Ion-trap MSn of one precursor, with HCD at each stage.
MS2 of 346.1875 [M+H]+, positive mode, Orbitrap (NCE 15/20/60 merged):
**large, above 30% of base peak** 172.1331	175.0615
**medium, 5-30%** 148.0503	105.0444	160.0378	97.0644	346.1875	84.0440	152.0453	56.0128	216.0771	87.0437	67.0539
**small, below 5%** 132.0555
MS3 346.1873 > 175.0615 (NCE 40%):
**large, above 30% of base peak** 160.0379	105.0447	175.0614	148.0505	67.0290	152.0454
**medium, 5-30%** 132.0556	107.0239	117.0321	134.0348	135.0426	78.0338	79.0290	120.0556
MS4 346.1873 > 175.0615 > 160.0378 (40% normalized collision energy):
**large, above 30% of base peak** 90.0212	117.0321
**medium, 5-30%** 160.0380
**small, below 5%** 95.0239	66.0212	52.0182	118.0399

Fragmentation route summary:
C17H24N5O3+ -(C9H17NO2)-> C8H7N4O+ -(CH3)-> C7H4N4O+
formula: C17H23N5O3
smiles: Cc1cc2nccc(NC(=O)N3CC(C)OC4(CCOCC4)C3)n2n1
